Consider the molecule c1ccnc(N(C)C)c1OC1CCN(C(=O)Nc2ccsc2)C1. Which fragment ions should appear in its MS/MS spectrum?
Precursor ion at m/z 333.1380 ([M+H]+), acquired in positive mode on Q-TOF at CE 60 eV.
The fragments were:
67.042 5
70.065 18
78.034 7
80.049 5
82.029 5
95.037 34
96.045 49
98.006 5
109.053 5
121.041 14
123.056 16
124.064 100
126.001 13
135.056 13
137.072 13
139.087 60
148.064 17
149.071 24
163.087 14
219.100 6
